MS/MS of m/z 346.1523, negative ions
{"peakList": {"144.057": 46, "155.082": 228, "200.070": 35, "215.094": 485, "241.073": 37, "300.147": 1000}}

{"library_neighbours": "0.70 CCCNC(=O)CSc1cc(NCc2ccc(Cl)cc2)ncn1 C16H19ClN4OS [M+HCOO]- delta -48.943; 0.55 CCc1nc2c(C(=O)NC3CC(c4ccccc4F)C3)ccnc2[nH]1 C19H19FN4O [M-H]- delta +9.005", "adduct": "[M+HCOO]-", "formula": "C15H19N5O2", "fragments": "300.147 C15H18N5O2-, 241.073 C12H9N4O2-, 215.094 C11H11N4O-, 155.082 C7H11N2O2-, 144.057 C8H6N3-", "smiles": "CC(C)NC(=O)CN(C)C(=O)c1ccc(-n2cncn2)cc1", "instrument": "Bruker timsTOF Pro 2", "collision_energy": "20 eV", "ccs": "177.3"}
